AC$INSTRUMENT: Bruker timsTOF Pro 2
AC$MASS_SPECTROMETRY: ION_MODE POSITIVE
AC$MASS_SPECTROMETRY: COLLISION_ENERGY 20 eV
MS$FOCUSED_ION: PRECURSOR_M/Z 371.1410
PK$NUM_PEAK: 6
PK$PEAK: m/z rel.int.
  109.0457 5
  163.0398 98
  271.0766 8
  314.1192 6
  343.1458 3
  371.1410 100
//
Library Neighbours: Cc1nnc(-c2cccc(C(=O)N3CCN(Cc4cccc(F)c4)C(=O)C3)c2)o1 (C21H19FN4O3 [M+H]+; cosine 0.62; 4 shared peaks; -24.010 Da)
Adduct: [M+H]+
Formula: C20H19FN2O4
Fragments: 343.1458 C19H20FN2O3+, 314.1192 C18H17FNO3+, 109.0457 C7H6F+
Neutral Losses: CO (carbon monoxide) to 343.1458
Smiles: O=C1CN(C(=O)c2cccc3c2OCCO3)CCN1Cc1cccc(F)c1
Name: 4-(2,3-dihydro-1,4-benzodioxine-5-carbonyl)-1-[(3-fluorophenyl)methyl]piperazin-2-one
